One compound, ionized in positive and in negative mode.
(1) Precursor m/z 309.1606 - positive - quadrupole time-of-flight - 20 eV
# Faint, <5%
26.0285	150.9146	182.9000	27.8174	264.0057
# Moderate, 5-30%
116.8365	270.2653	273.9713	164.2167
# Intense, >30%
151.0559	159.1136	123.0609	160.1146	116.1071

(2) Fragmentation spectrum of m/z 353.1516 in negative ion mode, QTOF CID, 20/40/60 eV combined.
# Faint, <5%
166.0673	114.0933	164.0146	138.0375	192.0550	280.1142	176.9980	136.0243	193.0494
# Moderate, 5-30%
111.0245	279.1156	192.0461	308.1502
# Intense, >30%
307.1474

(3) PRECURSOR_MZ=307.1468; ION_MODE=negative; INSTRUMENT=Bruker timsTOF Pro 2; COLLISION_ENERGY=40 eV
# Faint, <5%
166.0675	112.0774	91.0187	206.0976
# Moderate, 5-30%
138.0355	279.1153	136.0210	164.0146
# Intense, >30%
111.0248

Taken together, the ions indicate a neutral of 308.1533 from 309.1606 as [M+H]+; 308.1534 from 353.1516 as [M+HCOO]-; 308.1541 from 307.1468 as [M-H]-.
Question: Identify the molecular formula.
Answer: C16H21FN2O3
Question: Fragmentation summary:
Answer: from the [M+HCOO]- precursor, 307.1474 C16H20FN2O3-, 279.1156 C14H16FN2O3-, 192.0461 C10H7FNO2-, 166.0673 C9H9FNO-, 111.0245 C9H3-
Question: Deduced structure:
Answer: CC1CN(C(=O)NC2CCOc3ccc(F)cc32)C(C)CO1
